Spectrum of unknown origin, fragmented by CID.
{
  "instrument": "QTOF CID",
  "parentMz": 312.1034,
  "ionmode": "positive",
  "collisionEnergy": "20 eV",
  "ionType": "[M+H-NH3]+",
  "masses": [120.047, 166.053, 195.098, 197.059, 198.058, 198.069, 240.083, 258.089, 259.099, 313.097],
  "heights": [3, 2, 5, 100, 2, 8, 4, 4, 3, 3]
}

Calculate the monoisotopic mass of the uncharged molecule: 328.1223
Annotated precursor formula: C18H15FNO3+
Give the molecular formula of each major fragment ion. 240.083 C15H11FNO+, 197.059 C13H9O2+
Which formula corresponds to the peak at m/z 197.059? C13H9O2+
Going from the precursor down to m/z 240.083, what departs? C3H4O2
Determine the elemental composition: C18H17FN2O3
Degree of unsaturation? 11
Key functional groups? amide; benzene ring; pyrrolidine
Annotation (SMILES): NC(=O)C1CC(F)CN1C(=O)c1cccc(Oc2ccccc2)c1
